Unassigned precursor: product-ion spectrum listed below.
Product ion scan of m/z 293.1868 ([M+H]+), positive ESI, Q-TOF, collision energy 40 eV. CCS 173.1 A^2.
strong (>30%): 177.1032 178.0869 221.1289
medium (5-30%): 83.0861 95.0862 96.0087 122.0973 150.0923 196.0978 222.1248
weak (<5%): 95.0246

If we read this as [M+H]+, the neutral should be 293.1868 - 1.0073 = 292.1795 Da.
For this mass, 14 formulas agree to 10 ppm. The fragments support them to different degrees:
C9H24N8OS +0.5 ppm, 72%
C16H24N2O3 +2.8 ppm, 100%
C11H25ClN6O +5.8 ppm, 77%
C9H21FN8O2 +8.1 ppm, 81%
Final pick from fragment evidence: C16H24N2O3, at +2.8 ppm, RDBE 6.
Fragment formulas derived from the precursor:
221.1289 C12H17N2O2+, loss of C4H8O
178.0869 C10H12NO2+, loss of C6H13NO
177.1032 C10H13N2O+, loss of C6H12O2
150.0923 C9H12NO+, loss of C7H13NO2
122.0973 C8H12N+, loss of C8H13NO3
96.0087 C4H2NO2+, loss of C12H23NO
83.0861 C6H11+, loss of C10H14N2O3
Cleavage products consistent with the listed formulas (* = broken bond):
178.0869 *C(=O)c1coc(C2CCCCC2)n1
150.0923 *c1coc(C2CCCCC2)n1
96.0087 *C(=O)c1coc(*)n1
83.0861 *C1CCCCC1
Identified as CC1CCOCCN1C(=O)c1coc(C2CCCCC2)n1 (molecular formula C16H24N2O3).
